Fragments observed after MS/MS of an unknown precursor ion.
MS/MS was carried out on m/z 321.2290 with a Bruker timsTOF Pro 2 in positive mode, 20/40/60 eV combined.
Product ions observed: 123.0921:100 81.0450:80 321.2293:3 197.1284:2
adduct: [M+H]+
formula: C17H28N4O2
smiles: C(=O)(C1CCOC1)N1CCCN(Cc2cnn(C(C)C)c2)CC1
